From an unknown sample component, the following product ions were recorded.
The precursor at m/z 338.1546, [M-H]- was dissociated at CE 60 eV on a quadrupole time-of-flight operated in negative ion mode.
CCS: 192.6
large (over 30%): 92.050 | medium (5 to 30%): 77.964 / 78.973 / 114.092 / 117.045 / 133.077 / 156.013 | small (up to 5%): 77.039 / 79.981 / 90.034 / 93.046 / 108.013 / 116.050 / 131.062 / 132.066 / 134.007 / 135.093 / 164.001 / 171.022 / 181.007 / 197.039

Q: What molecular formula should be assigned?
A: C16H25N3O3S
Q: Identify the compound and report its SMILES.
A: O=S(N)(=O)c1ccccc1N1CCN(C(=O)C(CC)CC)CC1
Q: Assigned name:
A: 2-[4-(2-ethylbutanoyl)piperazin-1-yl]benzene-1-sulfonamide
